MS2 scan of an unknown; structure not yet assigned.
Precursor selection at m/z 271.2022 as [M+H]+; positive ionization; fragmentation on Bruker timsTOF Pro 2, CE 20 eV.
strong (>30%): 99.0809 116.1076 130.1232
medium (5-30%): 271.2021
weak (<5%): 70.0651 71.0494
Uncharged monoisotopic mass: 270.1943
PRECURSOR_FORMULA: C14H27N2O3+
MS2 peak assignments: 130.1232 C7H16NO+; 116.1076 C6H14NO+; 99.0809 C6H11O+; 71.0494 C4H7O+; 70.0651 C4H8N+
What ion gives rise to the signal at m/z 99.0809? C6H11O+
Anyone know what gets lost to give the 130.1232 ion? C7H11NO2
Suggest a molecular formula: C14H26N2O3
rdbe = 3
Detected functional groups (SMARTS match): urea
SMILES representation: CC(C)OC1CC(NC(=O)NC2(C)CCCOC2)C1
